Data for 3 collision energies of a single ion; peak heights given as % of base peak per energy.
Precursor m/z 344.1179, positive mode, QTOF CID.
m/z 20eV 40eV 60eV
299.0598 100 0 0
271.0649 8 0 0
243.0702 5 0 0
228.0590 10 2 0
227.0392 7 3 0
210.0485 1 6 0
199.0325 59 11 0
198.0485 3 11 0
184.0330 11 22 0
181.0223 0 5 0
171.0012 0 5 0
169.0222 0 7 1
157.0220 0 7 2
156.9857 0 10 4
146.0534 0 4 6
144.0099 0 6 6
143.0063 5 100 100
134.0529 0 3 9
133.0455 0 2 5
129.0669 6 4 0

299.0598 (C13H13ClFN2O3+) is most intense at low collision energy but is overtaken by 143.0063 (C7H5ClF+) at high collision energy.
adduct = [M+H]+
fragments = 299.0598 C13H13ClFN2O3+, 199.0325 C10H9ClFO+, 198.0485 C10H10ClFN+, 184.0330 C9H8ClFN+, 143.0063 C7H5ClF+
formula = C15H19ClFN3O3
smiles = CCNC(=O)NC(=O)CNC1CCOC1c1ccc(Cl)c(F)c1
